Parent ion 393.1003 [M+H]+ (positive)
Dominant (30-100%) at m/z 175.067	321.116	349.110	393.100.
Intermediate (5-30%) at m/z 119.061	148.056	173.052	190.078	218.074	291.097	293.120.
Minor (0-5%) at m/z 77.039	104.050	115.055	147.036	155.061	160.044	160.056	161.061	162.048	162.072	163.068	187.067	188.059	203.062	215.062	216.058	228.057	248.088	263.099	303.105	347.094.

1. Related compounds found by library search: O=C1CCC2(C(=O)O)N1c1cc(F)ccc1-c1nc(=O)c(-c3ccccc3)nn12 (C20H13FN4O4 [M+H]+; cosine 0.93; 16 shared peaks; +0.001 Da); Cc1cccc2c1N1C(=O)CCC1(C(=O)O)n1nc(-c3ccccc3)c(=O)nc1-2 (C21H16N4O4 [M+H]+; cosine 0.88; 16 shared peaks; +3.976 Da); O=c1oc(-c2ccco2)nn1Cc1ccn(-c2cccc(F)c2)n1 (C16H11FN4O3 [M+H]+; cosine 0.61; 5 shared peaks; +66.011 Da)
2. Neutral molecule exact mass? 392.0921
3. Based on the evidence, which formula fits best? C20H13FN4O4
4. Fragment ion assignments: 349.110 C19H14FN4O2+, 321.116 C18H14FN4O+, 293.120 C17H14FN4+
5. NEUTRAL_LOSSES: CO2 (carbon dioxide) to 349.110
6. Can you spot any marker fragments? 77.039 = phenyl
7. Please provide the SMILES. O=C1CCC2(C(=O)O)N1c1ccc(F)cc1-c1nc(=O)c(-c3ccccc3)nn12
8. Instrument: Bruker timsTOF Pro 2
9. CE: 20/40/60 eV combined
10. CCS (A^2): 187.2
